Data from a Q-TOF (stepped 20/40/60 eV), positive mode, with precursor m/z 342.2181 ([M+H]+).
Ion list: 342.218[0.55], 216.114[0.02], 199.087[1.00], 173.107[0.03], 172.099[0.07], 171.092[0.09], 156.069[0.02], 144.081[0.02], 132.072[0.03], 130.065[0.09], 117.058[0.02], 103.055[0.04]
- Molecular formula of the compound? C20H27N3O2
- Functional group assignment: amide, benzene ring, pyrazole
- Top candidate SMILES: Cc1cc(C)n(-c2ccc(C(=O)NCC3CC(C)OC(C)C3)cc2)n1
